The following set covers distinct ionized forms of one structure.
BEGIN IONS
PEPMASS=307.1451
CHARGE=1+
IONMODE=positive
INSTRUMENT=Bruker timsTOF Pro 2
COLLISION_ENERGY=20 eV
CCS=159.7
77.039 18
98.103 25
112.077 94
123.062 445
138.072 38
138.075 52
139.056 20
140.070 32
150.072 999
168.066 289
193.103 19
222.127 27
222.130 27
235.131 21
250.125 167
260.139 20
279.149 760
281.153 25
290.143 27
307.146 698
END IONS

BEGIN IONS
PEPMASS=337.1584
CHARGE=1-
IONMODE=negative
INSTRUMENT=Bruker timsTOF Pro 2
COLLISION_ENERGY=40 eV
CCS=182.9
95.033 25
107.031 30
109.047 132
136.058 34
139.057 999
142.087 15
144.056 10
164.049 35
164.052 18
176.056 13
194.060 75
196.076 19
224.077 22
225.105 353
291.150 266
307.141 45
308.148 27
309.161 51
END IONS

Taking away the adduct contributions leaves 338.1640 from 307.1451 as [M+H-CH3OH]+; 338.1657 from 337.1584 as [M-H]-.
1. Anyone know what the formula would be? C17H23FN2O4
2. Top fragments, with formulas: from the [M+H-CH3OH]+ precursor, 279.149 C15H20FN2O2+; 250.125 C14H17FNO2+; 168.066 C8H10NO3+; 150.072 C9H9FN+; 123.062 C8H8F+
3. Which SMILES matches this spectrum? COCc1cc(CNC(=O)CN2CCCCC(O)C2=O)ccc1F
